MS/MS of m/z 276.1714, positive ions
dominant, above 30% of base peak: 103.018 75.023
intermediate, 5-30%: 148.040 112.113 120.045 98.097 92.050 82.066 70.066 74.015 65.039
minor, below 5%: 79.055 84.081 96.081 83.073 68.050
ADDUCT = [M+H]+
FORMULA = C15H21N3O2
PRECURSOR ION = C15H22N3O2+
FRAGMENTS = 148.040 C8H6NO2+, 103.018 C7H3O+, 75.023 C6H3+
SMILES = CC1CCC(CNC(=O)c2ccc(C(N)=O)cc2)N1C
NAME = N1-{[(2S,5S)-1,5-dimethylpyrrolidin-2-yl]methyl}benzene-1,4-dicarboxamide
INSTRUMENT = Bruker timsTOF Pro 2
COLLISION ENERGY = 60 eV
CCS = 169.8
